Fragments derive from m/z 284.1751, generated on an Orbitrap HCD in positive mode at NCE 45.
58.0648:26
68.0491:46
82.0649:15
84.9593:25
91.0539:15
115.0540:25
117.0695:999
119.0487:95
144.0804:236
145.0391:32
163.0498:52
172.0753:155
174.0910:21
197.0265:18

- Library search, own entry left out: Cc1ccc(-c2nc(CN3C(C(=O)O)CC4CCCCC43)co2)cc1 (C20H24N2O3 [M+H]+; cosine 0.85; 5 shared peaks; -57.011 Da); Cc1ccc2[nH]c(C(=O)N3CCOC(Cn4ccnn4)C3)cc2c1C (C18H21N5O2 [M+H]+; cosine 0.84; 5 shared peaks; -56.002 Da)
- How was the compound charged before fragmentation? [M+H]+
- Possible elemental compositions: C17H21N3O (-2.3 ppm), C12H21F4N3 (+2.3 ppm), C9H23ClFN7 (-3.3 ppm); 6 CHNOPSFCl formulas within 5 ppm
- State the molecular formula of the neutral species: C17H21N3O
- Identify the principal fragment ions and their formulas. 172.0753 C11H10NO+; 145.0391 C8H5N2O+; 144.0804 C10H10N+; 119.0487 C8H7O+; 117.0695 C9H9+; 68.0491 C4H6N+
- Structure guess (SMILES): CCc1cccc(CC(=O)NC2CCCc3cn[nH]c32)c1
